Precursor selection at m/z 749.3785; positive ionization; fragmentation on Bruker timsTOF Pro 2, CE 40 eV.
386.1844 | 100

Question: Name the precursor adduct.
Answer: [2M+Na]+
Question: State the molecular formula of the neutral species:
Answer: C22H25N3O2
